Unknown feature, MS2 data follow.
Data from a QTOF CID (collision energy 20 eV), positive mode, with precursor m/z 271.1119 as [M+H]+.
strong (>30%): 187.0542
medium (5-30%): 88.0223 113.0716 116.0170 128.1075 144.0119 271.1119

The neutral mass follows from [M+H]+ as 271.1119 - 1.0073 = 270.1046 Da.
Exam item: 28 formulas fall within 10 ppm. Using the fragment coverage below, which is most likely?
C12H15F5O +1.2 ppm, 67%
C10H12F2N6O +2.1 ppm, 82%
C12H18N2O3S +3.0 ppm, 96%
C7H19ClN6OS +6.2 ppm, 90%
With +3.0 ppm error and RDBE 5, C12H18N2O3S fits the fragments better than the alternatives.
Diagnostic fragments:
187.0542 C7H11N2O2S+, loss of C5H8O
144.0119 C5H6NO2S+, loss of C7H13NO
128.1075 C7H14NO+, loss of C5H5NO2S
116.0170 C4H6NOS+, loss of C8H13NO2
113.0716 C5H9N2O+, loss of C7H10O2S
88.0223 C3H6NS+, loss of C9H13NO3
Substructure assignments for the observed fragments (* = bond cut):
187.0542 *CCN(*)C(=O)CN1CSCC1=O
144.0119 *C(=O)CN1CSCC1=O
128.1075 *N1CCOCC1C1CC1
116.0170 *CN1CSCC1=O
Conclusion: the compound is O=C1CSCN1CC(=O)N1CCOCC1C1CC1, formula C12H18N2O3S.
